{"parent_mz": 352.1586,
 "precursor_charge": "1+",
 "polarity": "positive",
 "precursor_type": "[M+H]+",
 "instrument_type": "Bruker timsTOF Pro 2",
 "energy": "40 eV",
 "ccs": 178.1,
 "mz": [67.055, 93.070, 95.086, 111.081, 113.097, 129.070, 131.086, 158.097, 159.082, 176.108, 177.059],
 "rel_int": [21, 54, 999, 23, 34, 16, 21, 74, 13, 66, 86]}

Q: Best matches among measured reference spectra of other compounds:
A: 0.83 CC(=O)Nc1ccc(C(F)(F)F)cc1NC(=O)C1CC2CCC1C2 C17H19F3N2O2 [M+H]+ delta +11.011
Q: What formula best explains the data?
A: C18H25NO4S
Q: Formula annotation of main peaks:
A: 177.059 C7H13O3S+, 176.108 C11H14NO+, 158.097 C11H12N+, 113.097 C7H13O+, 95.086 C7H11+, 93.070 C7H9+
Q: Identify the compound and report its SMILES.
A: S(=O)(=O)(CCC1CCCCO1)N1CCC2(C1)OCc1ccccc12
